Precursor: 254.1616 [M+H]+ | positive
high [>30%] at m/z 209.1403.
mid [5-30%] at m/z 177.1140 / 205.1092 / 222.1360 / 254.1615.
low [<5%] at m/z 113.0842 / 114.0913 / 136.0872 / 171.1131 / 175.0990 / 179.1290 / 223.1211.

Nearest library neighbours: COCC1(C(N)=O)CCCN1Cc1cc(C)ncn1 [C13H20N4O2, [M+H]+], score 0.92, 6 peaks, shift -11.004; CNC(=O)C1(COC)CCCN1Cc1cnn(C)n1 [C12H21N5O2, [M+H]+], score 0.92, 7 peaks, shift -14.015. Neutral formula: C11H19N5O2. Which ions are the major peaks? 222.1360 C10H16N5O+; 209.1403 C10H17N4O+; 205.1092 C10H13N4O+; 179.1290 C9H15N4+; 177.1140 C9H13N4+; 114.0913 C6H12NO+. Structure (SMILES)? COCC1(C(N)=O)CCCN1Cc1nc(C)n[nH]1. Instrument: Bruker timsTOF Pro 2. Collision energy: 20 eV. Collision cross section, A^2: 156.1.
